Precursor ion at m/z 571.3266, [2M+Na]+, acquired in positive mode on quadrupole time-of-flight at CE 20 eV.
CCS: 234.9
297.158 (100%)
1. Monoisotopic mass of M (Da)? 274.1681
2. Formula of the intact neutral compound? C16H22N2O2
3. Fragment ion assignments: 297.158 C16H22N2NaO2+
